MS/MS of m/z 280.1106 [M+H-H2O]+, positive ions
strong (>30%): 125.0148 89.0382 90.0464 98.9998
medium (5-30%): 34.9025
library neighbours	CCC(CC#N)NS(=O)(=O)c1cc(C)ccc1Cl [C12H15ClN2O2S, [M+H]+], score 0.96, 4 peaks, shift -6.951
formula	C15H20ClNO3
smiles	CCOC1CC(O)(CNC(=O)c2cccc(C)c2Cl)C1
instrument	Bruker timsTOF Pro 2
collision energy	60 eV
ccs	159.8
